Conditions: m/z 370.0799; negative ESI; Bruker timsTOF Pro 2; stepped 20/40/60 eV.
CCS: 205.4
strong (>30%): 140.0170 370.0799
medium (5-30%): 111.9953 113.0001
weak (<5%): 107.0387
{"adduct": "[M-H]-", "formula": "C19H18ClN3OS", "precursor_ion": "C19H17ClN3OS-", "fragments": "111.9953 C5H3ClN-", "smiles": "Cc1ccc(-c2nc(C)c(C(C)NC(=O)c3ccncc3Cl)s2)cc1"}
